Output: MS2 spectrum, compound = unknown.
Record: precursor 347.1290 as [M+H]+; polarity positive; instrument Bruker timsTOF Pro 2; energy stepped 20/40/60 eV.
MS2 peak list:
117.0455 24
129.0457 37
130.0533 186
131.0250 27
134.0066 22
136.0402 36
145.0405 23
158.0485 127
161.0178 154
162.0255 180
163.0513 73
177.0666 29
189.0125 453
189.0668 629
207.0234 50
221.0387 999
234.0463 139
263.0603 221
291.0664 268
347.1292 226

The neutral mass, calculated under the [M+H]+ assumption, is 347.1290 - 1.0073 = 346.1217 Da.
Elemental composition C15H18N6O2S (+1.5 ppm, RDBE 10), picked from 87 formulas within 10 ppm.
Annotated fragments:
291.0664 C11H11N6O2S+, loss of butene (C4H8)
221.0387 C10H9N2O2S+, loss of C5H10N4
189.0668 C10H9N2O2+, loss of C5H10N4S
189.0125 C9H5N2OS+, loss of C6H14N4O
130.0533 C8H6N2+, loss of C7H13N4O2S
Proposed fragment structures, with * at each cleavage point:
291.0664 *n1nnnc1SCc1cn2cccc(C(=O)OC)c2n1
221.0387 *SCc1cn2cccc(C(=O)OC)c2n1
189.0668 *Cc1cn2cccc(C(=O)OC)c2n1
189.0125 *SCc1cn2cccc(C(*)=O)c2n1
Our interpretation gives methyl 2-{[(1-tert-butyl-1H-1,2,3,4-tetrazol-5-yl)sulfanyl]methyl}imidazo[1,2-a]pyridine-8-carboxylate (C15H18N6O2S): COC(=O)c1cccn2cc(CSc3nnnn3C(C)(C)C)nc12
